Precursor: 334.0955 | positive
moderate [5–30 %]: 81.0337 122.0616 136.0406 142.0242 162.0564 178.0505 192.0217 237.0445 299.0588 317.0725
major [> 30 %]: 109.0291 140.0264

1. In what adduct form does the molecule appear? [M+H]+
2. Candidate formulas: C16H16ClN3O3 (+0.6 ppm), C15H8FN9 (-1.3 ppm), C10H17ClN7O2P (+3.7 ppm), C9H12F5N5O3 (+6.6 ppm), C19H12FN3O2 (-9.4 ppm); 71 CHNOPSFCl formulas within 10 ppm
3. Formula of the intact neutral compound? C16H16ClN3O3
4. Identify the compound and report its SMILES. NCc1ccc(C(=O)NC2CCN(c3ccccc3Cl)C2=O)o1
5. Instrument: Bruker timsTOF Pro 2
6. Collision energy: 40 eV
7. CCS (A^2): 241.0
